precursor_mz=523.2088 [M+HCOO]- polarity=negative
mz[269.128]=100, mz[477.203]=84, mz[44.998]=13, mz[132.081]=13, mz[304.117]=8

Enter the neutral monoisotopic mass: 478.2104
Formula: C27H30N2O6
What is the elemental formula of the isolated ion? C28H31N2O8-
SMILES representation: O=C(COc1coc(CN2c3ccccc3CC2C)cc1=O)NCCc1ccc(OC)c(OC)c1
Which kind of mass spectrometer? Orbitrap ID-X
CE: 20% (normalized)
